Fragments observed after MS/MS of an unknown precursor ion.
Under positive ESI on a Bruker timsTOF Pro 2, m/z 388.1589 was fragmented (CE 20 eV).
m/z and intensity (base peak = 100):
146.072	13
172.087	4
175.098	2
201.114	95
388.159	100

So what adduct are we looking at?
[M+H]+
MONOISOTOPIC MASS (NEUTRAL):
387.1507
Formula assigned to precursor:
C19H20F2N5O2+
Which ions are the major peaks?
172.087 C10H10N3+
Give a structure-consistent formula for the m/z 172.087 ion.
C10H10N3+
Mass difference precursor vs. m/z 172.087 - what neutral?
C9H10F2N2O2
Formula:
C19H19F2N5O2
RDBE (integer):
12
Which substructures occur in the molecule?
amide; tertiary amine; nitrile; benzene ring; pyridine; piperazine
Any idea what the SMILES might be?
N#Cc1ccnc(N2CCN(CC(=O)Nc3ccccc3OC(F)F)CC2)c1
